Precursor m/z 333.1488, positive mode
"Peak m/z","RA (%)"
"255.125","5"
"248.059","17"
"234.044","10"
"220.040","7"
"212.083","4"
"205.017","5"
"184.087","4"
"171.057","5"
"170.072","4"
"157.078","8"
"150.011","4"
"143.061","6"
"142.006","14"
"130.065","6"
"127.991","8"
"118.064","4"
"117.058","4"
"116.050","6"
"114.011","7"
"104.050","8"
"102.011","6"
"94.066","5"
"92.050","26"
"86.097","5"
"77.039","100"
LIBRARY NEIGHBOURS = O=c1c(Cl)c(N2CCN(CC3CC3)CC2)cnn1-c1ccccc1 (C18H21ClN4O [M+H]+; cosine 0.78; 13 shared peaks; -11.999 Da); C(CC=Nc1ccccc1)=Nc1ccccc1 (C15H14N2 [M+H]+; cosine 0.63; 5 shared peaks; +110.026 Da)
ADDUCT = [M+H]+
NEUTRAL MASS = 332.1404
FORMULA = C17H21ClN4O
FRAGMENTS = 248.059 C12H11ClN3O+, 92.050 C6H6N+, 77.039 C6H5+
SMILES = CCCN1CCN(c2cnn(-c3ccccc3)c(=O)c2Cl)CC1
INSTRUMENT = Bruker timsTOF Pro 2
COLLISION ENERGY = 60 eV
CCS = 187.7
